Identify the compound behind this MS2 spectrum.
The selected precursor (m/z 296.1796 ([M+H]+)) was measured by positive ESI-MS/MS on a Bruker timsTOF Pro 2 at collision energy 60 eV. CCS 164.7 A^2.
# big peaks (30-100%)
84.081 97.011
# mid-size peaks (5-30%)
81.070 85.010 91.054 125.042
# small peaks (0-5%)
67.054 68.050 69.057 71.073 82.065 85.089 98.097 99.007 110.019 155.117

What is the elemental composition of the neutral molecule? C15H25N3OS
Please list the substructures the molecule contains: tertiary amine; urea; pyrrolidine; thiophene
Structure, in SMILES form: CC(CNC(=O)N1CCC(CN(C)C)C1)c1cccs1
